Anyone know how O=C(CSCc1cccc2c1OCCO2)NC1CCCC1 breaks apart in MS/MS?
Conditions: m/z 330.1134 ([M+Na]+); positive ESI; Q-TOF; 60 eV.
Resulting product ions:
strong (>30%): 120.0548 [C6H9NaO+] 148.9541 149.0609 [C9H9O2+]
medium (5-30%): 132.0554 [C7H9NaO+]
